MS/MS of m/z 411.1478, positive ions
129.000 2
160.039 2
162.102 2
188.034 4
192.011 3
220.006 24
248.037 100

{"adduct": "[M+H]+", "candidate_formulas": "C17H27FO8S (-1.3 ppm), C21H22N4O3S (-1.8 ppm), C14H27F4N2O3PS (-2.7 ppm), C13H21ClF6N6 (-3.7 ppm), C18H24Cl2N6O (+4.0 ppm); 92 CHNOPSFCl formulas within 5 ppm", "formula": "C21H22N4O3S", "rdbe": "13", "name": "N-{3-[4-(PYRIDIN-2-YL)PIPERAZINE-1-CARBONYL]PHENYL}-5,6-DIHYDRO-1,4-OXATHIINE-2-CARBOXAMIDE", "smiles": "O=C(Nc1cccc(C(=O)N2CCN(c3ccccn3)CC2)c1)C1=CSCCO1", "instrument": "Orbitrap ID-X", "collision_energy": "NCE 45"}
